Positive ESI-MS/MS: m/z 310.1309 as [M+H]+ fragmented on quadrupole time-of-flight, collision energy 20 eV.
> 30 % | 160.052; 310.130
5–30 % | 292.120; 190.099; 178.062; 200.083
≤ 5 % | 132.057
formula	C16H15N5O2
smiles	CC1CN(C(=O)c2ccnc3c2ncn3C)c2cccnc2O1
